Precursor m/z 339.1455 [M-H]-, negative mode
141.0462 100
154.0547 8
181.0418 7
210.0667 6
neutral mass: 340.1535
formula: C18H20N4O3
smiles: COCC1CN(C(=O)CN2Cc3c(cnn3-c3ccccc3)C2=O)C1
instrument: Bruker timsTOF Pro 2
collision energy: 60 eV
ccs: 185.2
